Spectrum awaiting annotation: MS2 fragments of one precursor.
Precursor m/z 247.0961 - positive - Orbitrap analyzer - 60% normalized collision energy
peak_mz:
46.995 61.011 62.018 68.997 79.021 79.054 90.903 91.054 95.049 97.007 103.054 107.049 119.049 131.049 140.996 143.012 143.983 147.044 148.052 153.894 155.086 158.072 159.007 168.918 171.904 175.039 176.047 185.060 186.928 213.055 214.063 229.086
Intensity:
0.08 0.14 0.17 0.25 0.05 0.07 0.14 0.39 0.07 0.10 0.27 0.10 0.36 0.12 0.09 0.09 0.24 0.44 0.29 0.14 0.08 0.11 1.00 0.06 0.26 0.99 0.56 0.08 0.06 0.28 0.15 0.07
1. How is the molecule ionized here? [M+H]+
2. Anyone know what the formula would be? C14H14O4
3. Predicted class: Furanocoumarins
4. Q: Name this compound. Marmesin
5. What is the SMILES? CC(C)(O)C1Cc2cc3ccc(=O)oc3cc2O1
